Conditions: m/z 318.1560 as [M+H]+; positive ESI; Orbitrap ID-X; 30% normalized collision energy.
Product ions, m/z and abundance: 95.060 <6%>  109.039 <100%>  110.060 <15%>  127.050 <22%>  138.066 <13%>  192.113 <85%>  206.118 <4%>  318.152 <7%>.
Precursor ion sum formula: C15H20N5O3+. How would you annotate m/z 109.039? C5H5N2O+. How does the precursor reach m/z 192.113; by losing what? C5H6N2O2. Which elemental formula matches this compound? C15H19N5O3. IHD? 9. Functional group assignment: amide; methoxy; piperidine; imidazole; pyrimidine. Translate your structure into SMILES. COc1cnc(OC2CCN(C(=O)c3cncn3C)CC2)nc1.
